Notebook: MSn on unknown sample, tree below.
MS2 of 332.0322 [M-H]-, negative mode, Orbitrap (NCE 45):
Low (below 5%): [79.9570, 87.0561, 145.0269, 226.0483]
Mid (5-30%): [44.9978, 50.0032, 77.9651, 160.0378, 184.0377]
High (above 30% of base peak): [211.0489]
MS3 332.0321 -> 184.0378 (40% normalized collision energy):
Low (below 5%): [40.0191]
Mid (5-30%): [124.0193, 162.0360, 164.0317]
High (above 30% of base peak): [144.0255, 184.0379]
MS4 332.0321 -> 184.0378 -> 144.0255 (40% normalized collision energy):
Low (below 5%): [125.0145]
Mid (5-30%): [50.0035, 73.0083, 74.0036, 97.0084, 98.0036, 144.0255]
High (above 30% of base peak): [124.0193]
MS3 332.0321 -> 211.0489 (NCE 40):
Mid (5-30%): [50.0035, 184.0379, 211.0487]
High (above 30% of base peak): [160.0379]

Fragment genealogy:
C12H9F3N3O3S- -(C2H3NO3S)-> C10H6F3N2-
Formula: C12H10F3N3O3S
Name: N-({1-[3-(trifluoromethyl)phenyl]-1H-pyrazol-4-yl}sulfonyl)acetamide
Smiles: CC(=O)NS(=O)(=O)c1cnn(-c2cccc(C(F)(F)F)c2)c1
